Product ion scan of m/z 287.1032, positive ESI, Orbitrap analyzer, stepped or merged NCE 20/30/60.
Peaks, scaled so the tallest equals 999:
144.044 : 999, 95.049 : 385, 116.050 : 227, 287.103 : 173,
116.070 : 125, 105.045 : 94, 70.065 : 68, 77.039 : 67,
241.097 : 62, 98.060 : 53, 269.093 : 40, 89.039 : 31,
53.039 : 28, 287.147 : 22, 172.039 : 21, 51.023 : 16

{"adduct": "[M+H]+", "neutral_mass": "286.0954", "precursor_ion": "C15H15N2O4+", "fragments": "241.097 C14H13N2O2+, 144.044 C9H6NO+, 116.070 C5H10NO2+, 116.050 C8H6N+, 105.045 C6H5N2+, 98.060 C5H8NO+, 77.039 C6H5+, 70.065 C4H8N+", "neutral_losses": "CH2O2 (formic acid (or H2O + CO)) to 241.097", "diagnostic_ions": "77.039 = phenyl; 70.065 = pyrrolinium (proline/pyrrolidine immonium)", "formula": "C15H14N2O4", "smiles": "c1(-c2cc(C(=O)N3CCC(C(=O)O)C3)on2)ccccc1"}
